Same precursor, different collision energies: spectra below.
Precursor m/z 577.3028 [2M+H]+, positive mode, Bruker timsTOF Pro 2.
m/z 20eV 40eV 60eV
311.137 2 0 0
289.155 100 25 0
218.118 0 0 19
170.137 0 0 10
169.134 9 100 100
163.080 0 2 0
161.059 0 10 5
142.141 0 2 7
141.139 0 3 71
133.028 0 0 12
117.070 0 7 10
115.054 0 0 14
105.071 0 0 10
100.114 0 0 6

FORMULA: C16H20N2O3
SMILES: CC1C(=O)N(C)CCN1C(=O)c1ccccc1OC1CC1
